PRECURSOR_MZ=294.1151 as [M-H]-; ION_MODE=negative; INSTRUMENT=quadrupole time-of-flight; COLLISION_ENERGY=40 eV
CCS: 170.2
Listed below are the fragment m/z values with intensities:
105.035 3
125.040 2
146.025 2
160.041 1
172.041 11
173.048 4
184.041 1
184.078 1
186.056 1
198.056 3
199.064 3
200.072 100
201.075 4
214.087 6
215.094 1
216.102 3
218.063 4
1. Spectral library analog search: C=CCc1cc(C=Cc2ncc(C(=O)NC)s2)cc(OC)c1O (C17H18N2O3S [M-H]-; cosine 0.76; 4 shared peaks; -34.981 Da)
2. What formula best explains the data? C15H18FNO4
3. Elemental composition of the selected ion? C15H17FNO4-
4. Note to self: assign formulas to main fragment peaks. 218.063 C12H9FNO2-, 214.087 C13H12NO2-, 200.072 C12H10NO2-, 199.064 C12H9NO2-, 172.041 C10H6NO2-, 105.035 C7H5O-
5. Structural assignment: COc1ccc(C(=O)N2CCCC(C)C2C(=O)O)c(F)c1
6. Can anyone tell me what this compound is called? 1-(2-fluoro-4-methoxybenzoyl)-3-methylpiperidine-2-carboxylic acid
